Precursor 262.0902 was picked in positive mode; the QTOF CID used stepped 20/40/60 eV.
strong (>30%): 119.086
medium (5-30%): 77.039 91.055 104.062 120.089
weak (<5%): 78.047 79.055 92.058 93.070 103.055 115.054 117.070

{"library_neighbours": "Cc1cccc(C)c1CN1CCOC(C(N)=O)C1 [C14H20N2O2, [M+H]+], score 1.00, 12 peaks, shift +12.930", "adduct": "[M+H]+", "candidate_formulas": "C9H18F3NS2 (-1.4 ppm), C14H15NO2S (+2.2 ppm), C11H14ClF2N3 (-5.8 ppm), C9H15F4NOS (+7.2 ppm); 20 CHNOPSFCl formulas within 10 ppm", "formula": "C14H15NO2S", "smiles": "Cc1cc(C)cc(CS(=O)(=O)c2ccccn2)c1", "name": "2-[(3,5-dimethylphenyl)methanesulfonyl]pyridine"}
